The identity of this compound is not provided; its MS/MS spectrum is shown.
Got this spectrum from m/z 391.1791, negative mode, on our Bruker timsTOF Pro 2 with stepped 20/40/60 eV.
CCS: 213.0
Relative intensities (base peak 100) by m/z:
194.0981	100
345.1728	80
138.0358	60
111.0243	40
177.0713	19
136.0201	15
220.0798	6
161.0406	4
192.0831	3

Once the [M+HCOO]- adduct is accounted for, M = 391.1791 - 44.9982 = 346.1809 Da.
formula_candidates=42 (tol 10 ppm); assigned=C18H23FN4O2; error=+1.1 ppm; rdbe=9
With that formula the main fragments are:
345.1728 C18H22FN4O2-, loss of formic acid from the adduct (CH2O2)
220.0798 C12H11FNO2-, loss of C7H13N3O2
194.0981 C11H13FNO-, loss of C8H11N3O3
192.0831 C11H11FNO-, loss of C8H13N3O3
161.0406 C10H6FO-, loss of C9H18N4O3
138.0358 C7H5FNO-, loss of C12H19N3O3
136.0201 C7H3FNO-, loss of C12H21N3O3
We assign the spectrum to 1-(7-fluoro-2,2-dimethyl-3,4-dihydro-2H-1-benzopyran-4-yl)-3-(1,3,5-trimethyl-1H-pyrazol-4-yl)urea, formula C18H23FN4O2, SMILES Cc1nn(C)c(C)c1NC(=O)NC1CC(C)(C)Oc2cc(F)ccc21.
